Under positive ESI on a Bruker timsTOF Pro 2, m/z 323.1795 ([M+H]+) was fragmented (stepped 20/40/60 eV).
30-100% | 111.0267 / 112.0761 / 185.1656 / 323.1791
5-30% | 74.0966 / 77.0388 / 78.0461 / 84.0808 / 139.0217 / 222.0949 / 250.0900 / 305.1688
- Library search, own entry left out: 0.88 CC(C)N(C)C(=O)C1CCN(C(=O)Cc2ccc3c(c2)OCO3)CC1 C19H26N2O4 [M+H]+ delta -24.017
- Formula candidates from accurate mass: C25H22 (+0.2 ppm), C17H23F5 (+0.7 ppm), C17H26N2O2S (+2.2 ppm), C10H23FN8OS (+7.0 ppm); 29 CHNOPSFCl formulas within 10 ppm
- what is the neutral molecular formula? C17H26N2O2S
- Note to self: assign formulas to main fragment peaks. 185.1656 C10H21N2O+; 112.0761 C6H10NO+; 111.0267 C6H7S+
- Name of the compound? N,N-diethyl-1-[2-(5-methylthiophen-2-yl)acetyl]piperidine-4-carboxamide
- What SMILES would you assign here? C1CC(C(=O)N(CC)CC)CCN1C(=O)Cc1ccc(C)s1
